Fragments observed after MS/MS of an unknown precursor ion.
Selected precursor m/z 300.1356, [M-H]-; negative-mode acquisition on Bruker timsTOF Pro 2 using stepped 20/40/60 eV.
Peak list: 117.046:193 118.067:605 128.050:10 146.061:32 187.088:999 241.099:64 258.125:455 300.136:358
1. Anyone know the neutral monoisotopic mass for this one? 301.1426
2. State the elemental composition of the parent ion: C16H18N3O3-
3. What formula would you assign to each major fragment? 258.125 C14H16N3O2-, 241.099 C14H13N2O2-, 187.088 C11H11N2O-, 146.061 C9H8NO-, 118.067 C8H8N-
4. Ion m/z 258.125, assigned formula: C14H16N3O2-
5. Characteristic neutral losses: C2H2O (ketene) to 258.125
6. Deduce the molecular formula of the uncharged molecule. C16H19N3O3
7. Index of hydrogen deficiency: 9
8. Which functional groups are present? amide, benzene ring
9. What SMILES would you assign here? CC(=O)NCCC(=O)Nc1ccc(-c2nc(C)c(C)o2)cc1
